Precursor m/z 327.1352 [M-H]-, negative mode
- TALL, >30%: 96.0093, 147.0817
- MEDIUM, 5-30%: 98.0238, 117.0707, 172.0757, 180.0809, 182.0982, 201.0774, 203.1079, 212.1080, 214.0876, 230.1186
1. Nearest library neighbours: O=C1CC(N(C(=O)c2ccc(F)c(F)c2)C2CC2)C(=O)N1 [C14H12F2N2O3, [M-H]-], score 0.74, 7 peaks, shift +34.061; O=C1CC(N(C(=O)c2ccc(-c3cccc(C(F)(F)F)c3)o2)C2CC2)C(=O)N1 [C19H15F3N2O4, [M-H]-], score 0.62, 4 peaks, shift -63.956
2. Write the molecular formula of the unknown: C18H20N2O4
3. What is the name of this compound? N-cyclopropyl-N-(2,5-dioxopyrrolidin-3-yl)-3-(oxolan-3-yl)benzamide
4. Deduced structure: O=C1CC(N(C(=O)c2cccc(C3CCOC3)c2)C2CC2)C(=O)N1
5. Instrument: Bruker timsTOF Pro 2
6. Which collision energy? 60 eV
7. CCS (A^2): 181.7
